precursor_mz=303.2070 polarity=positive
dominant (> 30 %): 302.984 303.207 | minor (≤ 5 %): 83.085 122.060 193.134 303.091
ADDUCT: [M+H]+
NEUTRAL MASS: 302.1994
CANDIDATE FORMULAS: C18H26N2O2 (+1.0 ppm), C11H26N8S (-1.3 ppm), C8H24F2N8O2 (+2.3 ppm), C15H27FN2O3 (-2.8 ppm); 6 CHNOPSFCl formulas within 5 ppm
FORMULA: C18H26N2O2
FRAGMENTS: 83.085 C6H11+
SMILES: Cc1cc(NC(=O)CC(C)(C)C)ccc1N1CCCCC1=O
NAME: 3,3-dimethyl-N-[3-methyl-4-(2-oxopiperidin-1-yl)phenyl]butanamide
INSTRUMENT: Orbitrap ID-X
COLLISION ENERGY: NCE 20
